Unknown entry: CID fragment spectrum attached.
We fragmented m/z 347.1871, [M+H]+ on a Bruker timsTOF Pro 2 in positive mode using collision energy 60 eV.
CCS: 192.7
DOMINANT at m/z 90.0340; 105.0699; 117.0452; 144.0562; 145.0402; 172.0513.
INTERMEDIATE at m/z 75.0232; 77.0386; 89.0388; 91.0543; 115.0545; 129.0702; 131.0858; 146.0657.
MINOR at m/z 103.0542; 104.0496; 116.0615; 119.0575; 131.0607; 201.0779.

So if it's [M+H]+, the molecule itself is 347.1871 - 1.0073 = 346.1798 Da.
Exam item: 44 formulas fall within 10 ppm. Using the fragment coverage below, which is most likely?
C21H22N4O +1.3 ppm, 98%
C18H23FN4O2 -2.0 ppm, 99%
C18H26N4OS -8.4 ppm, 98%
Candidate C21H22N4O preferred (+1.3 ppm, RDBE 13); candidates such as C18H23FN4O2 achieve the same coverage only with more heteroatom kinds.
Breaking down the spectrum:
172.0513 C9H6N3O+, loss of C12H17N
144.0562 C8H6N3+, loss of C13H17NO
131.0858 C10H11+, loss of C11H12N4O
129.0702 C10H9+, loss of C11H14N4O
105.0699 C8H9+, loss of C13H14N4O
91.0543 C7H7+, loss of C14H16N4O; benzyl/tropylium
90.0340 C6H4N+, loss of C15H19N3O
Annotated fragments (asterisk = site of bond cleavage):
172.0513 *C(=O)c1cccc(-n2cncn2)c1
144.0562 *c1cccc(-n2cncn2)c1
105.0699 *C(*)c1ccccc1C
91.0543 *c1ccccc1C
Result: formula C21H22N4O, SMILES C1CC(c2ccccc2C)CCN1C(=O)c1cccc(-n2cncn2)c1
